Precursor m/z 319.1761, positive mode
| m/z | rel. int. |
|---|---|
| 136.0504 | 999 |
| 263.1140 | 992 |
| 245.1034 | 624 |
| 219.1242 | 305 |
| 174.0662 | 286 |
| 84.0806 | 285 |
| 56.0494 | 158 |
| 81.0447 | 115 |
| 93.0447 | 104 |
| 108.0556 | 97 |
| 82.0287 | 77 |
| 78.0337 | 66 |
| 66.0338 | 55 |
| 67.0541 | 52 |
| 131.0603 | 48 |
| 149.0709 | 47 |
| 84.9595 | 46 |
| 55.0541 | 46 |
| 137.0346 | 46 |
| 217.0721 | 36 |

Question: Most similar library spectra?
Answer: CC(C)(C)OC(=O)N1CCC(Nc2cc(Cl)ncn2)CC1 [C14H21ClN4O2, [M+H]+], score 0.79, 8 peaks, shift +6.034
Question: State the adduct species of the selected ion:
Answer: [M+H]+
Question: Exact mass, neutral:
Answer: 318.1692
Question: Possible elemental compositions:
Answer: C16H22N4O3 (-1.2 ppm), C15H26O7 (+3.0 ppm), C11H25F3N4OS (-4.1 ppm); 15 CHNOPSFCl formulas within 5 ppm
Question: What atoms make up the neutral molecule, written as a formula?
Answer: C16H22N4O3
Question: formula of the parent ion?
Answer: C16H23N4O3+
Question: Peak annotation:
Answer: 263.1140 C12H15N4O3+, 245.1034 C12H13N4O2+, 219.1242 C11H15N4O+, 174.0662 C9H8N3O+, 136.0504 C6H6N3O+, 108.0556 C5H6N3+, 84.0806 C5H10N+, 56.0494 C3H6N+
Question: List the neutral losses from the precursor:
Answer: C4H8 (butene) to 263.1140; C5H8O2 (a Boc group, as isobutene + CO2) to 219.1242
Question: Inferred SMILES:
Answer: CC(C)(C)OC(=O)N1CCC(n2c(=O)[nH]c3ncccc32)CC1
Question: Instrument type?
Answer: Orbitrap ID-X, MSn scans merged into one pseudo-MS2
Question: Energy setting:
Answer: NCE 15/20/40/60 merged
